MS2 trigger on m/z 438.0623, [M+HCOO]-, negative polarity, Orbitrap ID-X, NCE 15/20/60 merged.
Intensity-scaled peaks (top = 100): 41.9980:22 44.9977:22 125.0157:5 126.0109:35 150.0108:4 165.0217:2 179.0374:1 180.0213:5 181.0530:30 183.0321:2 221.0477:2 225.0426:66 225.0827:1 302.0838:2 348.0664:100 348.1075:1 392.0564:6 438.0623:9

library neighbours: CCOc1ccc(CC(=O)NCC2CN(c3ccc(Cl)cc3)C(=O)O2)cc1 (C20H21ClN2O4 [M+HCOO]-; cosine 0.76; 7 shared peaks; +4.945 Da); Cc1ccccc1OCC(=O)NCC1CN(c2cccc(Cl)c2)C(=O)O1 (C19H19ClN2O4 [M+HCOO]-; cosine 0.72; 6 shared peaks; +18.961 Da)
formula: C18H17Cl2N3O3
smiles: O=C(NCc1ccc(Cl)cc1)NCC1CN(c2ccc(Cl)cc2)C(=O)O1
